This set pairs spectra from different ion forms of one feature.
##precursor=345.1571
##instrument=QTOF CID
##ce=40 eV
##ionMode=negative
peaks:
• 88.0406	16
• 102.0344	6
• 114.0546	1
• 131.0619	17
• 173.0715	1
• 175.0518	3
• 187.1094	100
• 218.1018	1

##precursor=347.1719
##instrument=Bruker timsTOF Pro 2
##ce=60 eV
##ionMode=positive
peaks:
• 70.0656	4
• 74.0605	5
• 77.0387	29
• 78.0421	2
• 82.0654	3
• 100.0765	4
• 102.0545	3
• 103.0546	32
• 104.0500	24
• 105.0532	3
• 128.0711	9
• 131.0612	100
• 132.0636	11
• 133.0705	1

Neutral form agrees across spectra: 346.1644 from 345.1571 as [M-H]-; 346.1646 from 347.1719 as [M+H]+.
Question: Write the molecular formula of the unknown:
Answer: C17H22N4O4
Question: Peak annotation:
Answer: from the [M-H]- precursor, 187.1094 C8H15N2O3-, 131.0619 C8H7N2-, 102.0344 C7H4N-, 88.0406 C3H6NO2-
Question: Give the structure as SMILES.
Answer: CN(CC(=O)O)CC1CN(C(=O)Cn2ncc3ccccc32)CCO1
